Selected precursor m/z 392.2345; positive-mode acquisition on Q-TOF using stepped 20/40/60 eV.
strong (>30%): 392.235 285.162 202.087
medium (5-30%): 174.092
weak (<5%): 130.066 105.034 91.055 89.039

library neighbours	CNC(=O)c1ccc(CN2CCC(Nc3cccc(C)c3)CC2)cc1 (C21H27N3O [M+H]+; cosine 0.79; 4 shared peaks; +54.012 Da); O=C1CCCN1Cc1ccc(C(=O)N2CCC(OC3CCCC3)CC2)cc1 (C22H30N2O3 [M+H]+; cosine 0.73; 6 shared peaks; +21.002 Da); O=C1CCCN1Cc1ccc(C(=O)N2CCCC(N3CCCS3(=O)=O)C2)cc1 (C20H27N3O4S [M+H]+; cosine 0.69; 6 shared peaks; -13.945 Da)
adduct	[M+H]+
formula	C24H29N3O2
rdbe	12
smiles	CN(CC1CCCN1C(=O)c1ccc(CN2CCCC2=O)cc1)c1ccccc1
